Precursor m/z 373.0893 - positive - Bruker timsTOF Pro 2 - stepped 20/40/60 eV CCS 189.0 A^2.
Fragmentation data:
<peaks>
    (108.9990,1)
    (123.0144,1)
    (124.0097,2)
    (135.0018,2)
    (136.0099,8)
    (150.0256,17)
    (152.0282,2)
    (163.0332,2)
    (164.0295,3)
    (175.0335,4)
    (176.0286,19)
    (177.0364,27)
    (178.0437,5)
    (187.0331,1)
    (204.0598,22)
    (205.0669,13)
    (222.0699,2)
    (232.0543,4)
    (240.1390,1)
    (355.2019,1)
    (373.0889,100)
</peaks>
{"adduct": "[M+H]+", "formula": "C18H17ClN4OS", "smiles": "Cc1ccc(Cl)c(NC(=O)C2CCCN2c2ncnc3sccc23)c1"}
